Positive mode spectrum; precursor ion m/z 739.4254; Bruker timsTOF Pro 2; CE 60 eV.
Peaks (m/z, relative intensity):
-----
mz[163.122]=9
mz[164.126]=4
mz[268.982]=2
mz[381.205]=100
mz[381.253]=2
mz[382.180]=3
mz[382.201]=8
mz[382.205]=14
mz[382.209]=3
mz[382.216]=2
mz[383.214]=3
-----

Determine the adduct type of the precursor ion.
[2M+Na]+
What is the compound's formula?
C20H27FN4O
What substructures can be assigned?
tertiary amine, urea, benzene ring, indole, pyrrolidine, aryl fluoride
In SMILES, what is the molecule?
C1CCN(C2CCN(C(=O)NCCc3cn(C)c4cc(F)ccc34)C2)C1
